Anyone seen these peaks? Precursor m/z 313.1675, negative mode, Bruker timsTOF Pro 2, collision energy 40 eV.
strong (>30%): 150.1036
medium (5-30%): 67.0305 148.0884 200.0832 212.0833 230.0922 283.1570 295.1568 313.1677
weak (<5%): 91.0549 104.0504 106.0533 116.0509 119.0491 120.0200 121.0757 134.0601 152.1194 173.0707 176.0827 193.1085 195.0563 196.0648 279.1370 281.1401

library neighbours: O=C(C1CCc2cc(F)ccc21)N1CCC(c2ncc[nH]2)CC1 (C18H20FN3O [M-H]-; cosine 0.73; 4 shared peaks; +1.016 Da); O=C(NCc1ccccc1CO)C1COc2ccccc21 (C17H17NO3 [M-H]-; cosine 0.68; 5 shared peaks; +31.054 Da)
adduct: [M-H]-
formula: C17H22N4O2
precursor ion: C17H21N4O2-
fragments: 295.1568 C17H19N4O-; 283.1570 C16H19N4O-; 230.0922 C12H12N3O2-; 150.1036 C8H12N3-; 67.0305 C3H3N2-
name: N-{[2-(hydroxymethyl)phenyl]methyl}-5-(piperidin-2-yl)-1H-pyrazole-4-carboxamide
smiles: O=C(NCc1ccccc1CO)c1cn[nH]c1C1CCCCN1
